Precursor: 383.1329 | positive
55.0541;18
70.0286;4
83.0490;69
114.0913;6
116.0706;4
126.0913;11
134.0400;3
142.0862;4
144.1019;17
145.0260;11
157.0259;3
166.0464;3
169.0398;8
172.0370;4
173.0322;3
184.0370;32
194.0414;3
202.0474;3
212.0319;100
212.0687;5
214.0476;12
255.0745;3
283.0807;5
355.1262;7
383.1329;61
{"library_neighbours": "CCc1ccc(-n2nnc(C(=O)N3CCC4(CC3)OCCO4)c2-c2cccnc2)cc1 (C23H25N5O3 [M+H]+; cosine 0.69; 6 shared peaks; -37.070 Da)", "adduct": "[M+H]+", "formula": "C17H17F3N4O3", "fragments": "283.0807 C12H10F3N4O+, 145.0260 C7H4F3+, 144.1019 C7H14NO2+, 126.0913 C7H12NO+, 116.0706 C5H10NO2+, 114.0913 C6H12NO+, 83.0490 C5H7O+, 55.0541 C4H7+", "groups": "amide; benzene ring; morpholine; trifluoromethyl", "smiles": "O=C(c1cn(-c2cccc(C(F)(F)F)c2)nn1)N1CCOCC12CCOC2", "instrument": "Orbitrap ID-X", "collision_energy": "NCE 20/30/60 merged"}
